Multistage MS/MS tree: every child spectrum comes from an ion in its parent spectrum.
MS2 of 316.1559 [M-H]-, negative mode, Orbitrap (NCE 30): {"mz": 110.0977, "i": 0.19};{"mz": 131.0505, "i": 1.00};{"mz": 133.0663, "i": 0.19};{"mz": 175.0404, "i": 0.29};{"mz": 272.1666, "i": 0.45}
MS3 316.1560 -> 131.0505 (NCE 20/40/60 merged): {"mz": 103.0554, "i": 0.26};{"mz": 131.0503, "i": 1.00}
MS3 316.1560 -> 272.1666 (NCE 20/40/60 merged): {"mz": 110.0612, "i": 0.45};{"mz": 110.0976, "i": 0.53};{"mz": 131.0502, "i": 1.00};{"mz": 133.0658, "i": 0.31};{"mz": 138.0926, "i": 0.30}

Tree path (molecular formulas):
C18H22NO4- -(C9H15NO3)-> C9H7O-
C18H22NO4- -(CO2)-> C17H22NO2-
Molecular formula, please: C18H23NO4. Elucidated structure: O=C(O)C(CC(=O)N1CCC2(CCOCC2)C1)c1ccccc1.
